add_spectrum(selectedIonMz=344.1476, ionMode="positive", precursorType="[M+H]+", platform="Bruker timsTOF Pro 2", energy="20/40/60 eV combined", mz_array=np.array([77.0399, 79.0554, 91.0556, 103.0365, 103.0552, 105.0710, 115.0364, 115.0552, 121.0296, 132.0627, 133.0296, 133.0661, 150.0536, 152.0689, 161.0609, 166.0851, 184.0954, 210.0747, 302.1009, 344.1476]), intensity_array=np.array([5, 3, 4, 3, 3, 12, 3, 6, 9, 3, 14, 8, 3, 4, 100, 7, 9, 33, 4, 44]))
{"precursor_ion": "C17H21F3NO3+", "formula": "C17H20F3NO3", "smiles": "C(=C)COc1ccccc1C(=O)N1CCC(OC)(C(F)(F)F)CC1"}
